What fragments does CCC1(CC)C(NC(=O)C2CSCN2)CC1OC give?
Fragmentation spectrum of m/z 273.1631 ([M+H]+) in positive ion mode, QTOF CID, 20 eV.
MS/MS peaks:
Moderate (5-30%): 67.054 [C5H7+], 71.049 [C4H7O+], 99.081 [C6H11O+], 113.096 [C7H13O+], 133.043 [C4H9N2OS+], 138.127 [C9H16N+], 158.154 [C9H20NO+], 170.154 [C10H20NO+], 241.138 [C12H21N2OS+] | Intense (30-100%): 88.022 [C3H6NS+], 109.102 [C8H13+], 126.128 [C8H16N+], 141.127 [C9H17O+], 273.163 [C13H25N2O2S+]
Collision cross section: 163.2
